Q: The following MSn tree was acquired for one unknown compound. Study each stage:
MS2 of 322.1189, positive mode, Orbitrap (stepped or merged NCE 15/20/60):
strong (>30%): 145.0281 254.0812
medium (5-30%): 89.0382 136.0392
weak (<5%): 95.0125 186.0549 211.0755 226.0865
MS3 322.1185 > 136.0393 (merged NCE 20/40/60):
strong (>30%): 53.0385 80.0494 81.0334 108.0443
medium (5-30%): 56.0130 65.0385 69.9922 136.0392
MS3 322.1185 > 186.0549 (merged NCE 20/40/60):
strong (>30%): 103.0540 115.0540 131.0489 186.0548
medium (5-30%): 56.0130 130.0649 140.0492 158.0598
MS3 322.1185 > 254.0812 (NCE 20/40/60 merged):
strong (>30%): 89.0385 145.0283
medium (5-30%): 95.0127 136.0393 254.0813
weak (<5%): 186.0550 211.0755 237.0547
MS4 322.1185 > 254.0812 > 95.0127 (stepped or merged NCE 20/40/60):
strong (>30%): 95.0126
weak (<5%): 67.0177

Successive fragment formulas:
C18H16N3O3+ -(C11H10N2O)-> C7H6NO2+
C18H16N3O3+ -(C7H8N2O)-> C11H8NO2+
C18H16N3O3+ -(C3H4N2)-> C15H12NO3+
{"adduct": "[M+H]+", "formula": "C18H15N3O3", "smiles": "O=C(NCC(c1ccco1)n1cccn1)c1cc2ccccc2o1"}
